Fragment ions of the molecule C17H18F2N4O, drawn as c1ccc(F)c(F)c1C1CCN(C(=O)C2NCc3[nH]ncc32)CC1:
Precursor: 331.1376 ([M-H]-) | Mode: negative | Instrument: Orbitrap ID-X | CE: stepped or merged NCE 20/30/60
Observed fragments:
strong (>30%): 106.0406 [C5H4N3-] 331.1374 [C17H17F2N4O-]
medium (5-30%): 65.0139 [C3HN2-] 96.0450 [C5H6NO-]
weak (<5%): 134.0356 [C6H4N3O-]
